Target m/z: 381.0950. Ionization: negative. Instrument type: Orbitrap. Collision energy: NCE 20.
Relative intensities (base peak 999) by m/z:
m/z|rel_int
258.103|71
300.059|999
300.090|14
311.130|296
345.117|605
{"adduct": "[M+Cl]-", "formula": "C20H18N4S", "smiles": "CCNC(=S)Nc1ccc(-c2nccc3c2[nH]c2ccccc23)cc1", "name": "N-[4-(9H-beta-carbolin-1-yl)phenyl]-N'-ethylthiourea"}
